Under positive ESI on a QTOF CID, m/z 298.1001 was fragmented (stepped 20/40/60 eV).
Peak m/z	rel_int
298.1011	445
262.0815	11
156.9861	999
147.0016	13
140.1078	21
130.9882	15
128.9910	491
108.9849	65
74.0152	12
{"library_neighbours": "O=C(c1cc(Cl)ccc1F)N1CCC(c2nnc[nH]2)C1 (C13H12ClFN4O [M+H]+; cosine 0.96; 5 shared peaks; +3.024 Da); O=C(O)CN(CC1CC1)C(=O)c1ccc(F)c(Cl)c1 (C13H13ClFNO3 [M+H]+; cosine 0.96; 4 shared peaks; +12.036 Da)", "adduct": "[M+H]+", "formula": "C15H17ClFNO2", "fragments": "156.9861 C7H3ClFO+; 128.9910 C6H3ClF+", "smiles": "c1cc(F)c(C(=O)N2CCC(C3(O)CC3)CC2)cc1Cl", "name": "1-[1-(5-chloro-2-fluorobenzoyl)piperidin-4-yl]cyclopropan-1-ol"}
